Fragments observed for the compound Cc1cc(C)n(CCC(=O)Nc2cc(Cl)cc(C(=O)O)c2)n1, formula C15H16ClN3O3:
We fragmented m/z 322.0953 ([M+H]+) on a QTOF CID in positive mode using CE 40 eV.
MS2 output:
93.0575[3] C6H7N+, 97.0764[100] C5H9N2+, 109.0764[7] C6H9N2+, 128.0266[5] C6H7ClN+, 151.0870[6] C8H11N2O+, 152.0266[2] C8H7ClN+, 154.0058[3] C7H5ClNO+, 154.9899[2] C7H4ClO2+, 170.0008[4] C7H5ClNO2+, 172.0163[8] C7H7ClNO2+, 180.0214[15] C9H7ClNO+, 184.0161[4] C8H7ClNO2+, 197.9959[3] C8H5ClNO3+, 208.0163[68] C10H7ClNO2+, 226.0267[6] C10H9ClNO3+
CCS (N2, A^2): 180.4
